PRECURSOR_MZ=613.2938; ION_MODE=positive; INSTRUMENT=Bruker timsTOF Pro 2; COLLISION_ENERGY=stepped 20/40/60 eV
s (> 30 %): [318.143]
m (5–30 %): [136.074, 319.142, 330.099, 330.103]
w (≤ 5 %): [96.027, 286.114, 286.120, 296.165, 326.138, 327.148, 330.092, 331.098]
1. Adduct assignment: [2M+Na]+
2. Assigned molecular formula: C14H21N3O4
3. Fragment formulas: 318.143 C14H21N3NaO4+, 136.074 C6H11NNaO+
4. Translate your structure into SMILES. CCCn1cc(C(=O)N2CCCC2(COC)C(=O)O)cn1
